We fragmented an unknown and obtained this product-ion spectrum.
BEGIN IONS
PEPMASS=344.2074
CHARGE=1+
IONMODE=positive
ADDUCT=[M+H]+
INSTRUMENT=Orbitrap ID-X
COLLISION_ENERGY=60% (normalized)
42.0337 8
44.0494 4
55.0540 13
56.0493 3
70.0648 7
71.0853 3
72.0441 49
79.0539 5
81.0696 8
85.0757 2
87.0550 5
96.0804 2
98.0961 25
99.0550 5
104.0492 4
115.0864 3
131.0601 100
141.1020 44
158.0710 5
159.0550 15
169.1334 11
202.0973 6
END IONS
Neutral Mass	343.2008
Precursor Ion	C18H26N5O2+
Fragments	141.1020 C7H13N2O+; 131.0601 C8H7N2+; 72.0441 C3H6NO+
Formula	C18H25N5O2
Rdbe	9
Groups	amide; urea; benzene ring; piperazine; pyrazole
Smiles	CN(C)C(=O)N1CCN(C(=O)Cc2[nH]nc3ccccc23)C(C)(C)C1
